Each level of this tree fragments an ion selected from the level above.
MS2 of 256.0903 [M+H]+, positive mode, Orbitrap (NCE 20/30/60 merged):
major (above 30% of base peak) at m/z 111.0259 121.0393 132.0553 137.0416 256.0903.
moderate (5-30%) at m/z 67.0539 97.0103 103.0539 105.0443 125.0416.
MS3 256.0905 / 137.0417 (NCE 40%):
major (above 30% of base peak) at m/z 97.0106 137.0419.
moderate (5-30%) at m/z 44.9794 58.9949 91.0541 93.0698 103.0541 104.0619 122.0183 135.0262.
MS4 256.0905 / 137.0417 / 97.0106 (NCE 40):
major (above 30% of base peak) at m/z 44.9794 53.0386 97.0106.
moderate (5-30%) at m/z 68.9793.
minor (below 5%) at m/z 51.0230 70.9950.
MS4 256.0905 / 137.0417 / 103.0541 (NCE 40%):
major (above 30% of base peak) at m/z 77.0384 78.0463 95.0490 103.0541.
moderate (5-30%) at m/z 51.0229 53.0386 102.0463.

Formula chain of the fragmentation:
C14H14N3S+, minus C6H5N3 gives C8H9S+, minus C3H4 gives C5H5S+
C14H14N3S+, minus C6H5N3 gives C8H9S+, minus H2S gives C8H7+
{"formula": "C14H13N3S", "smiles": "CC1c2ccsc2CCN1c1ccc(C#N)cn1"}
